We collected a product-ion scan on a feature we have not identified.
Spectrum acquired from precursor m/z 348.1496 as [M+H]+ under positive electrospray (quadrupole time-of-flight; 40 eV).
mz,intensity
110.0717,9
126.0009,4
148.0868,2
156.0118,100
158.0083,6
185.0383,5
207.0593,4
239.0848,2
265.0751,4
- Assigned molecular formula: C16H21N5O2S
- Proposed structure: COCc1nc(C(=O)N2CCC(Nc3ccc(C)nn3)CC2)cs1
